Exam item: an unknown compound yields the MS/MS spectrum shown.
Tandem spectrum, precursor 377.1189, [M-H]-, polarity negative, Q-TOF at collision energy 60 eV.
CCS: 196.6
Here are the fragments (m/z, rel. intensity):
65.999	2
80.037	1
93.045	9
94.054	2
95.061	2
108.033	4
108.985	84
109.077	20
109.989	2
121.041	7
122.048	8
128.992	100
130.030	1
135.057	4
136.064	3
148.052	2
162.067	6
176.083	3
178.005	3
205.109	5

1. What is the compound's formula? C18H20ClFN4O2
2. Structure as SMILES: CC(C)c1[nH]ncc1C(=O)N1CCN(C(=O)c2ccc(Cl)cc2F)CC1
3. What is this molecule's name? 1-(4-chloro-2-fluorobenzoyl)-4-[5-(propan-2-yl)-1H-pyrazole-4-carbonyl]piperazine
